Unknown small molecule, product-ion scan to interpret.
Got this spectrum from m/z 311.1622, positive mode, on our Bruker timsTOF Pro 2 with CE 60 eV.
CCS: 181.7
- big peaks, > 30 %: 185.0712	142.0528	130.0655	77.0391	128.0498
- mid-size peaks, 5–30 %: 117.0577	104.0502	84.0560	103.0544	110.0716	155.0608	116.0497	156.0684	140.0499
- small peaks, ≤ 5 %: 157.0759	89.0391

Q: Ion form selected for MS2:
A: [M+H]+
Q: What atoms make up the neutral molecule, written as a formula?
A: C16H18N6O
Q: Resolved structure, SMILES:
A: Cc1cn(-c2ccccc2)nc1C(=O)NC(C)c1nncn1C
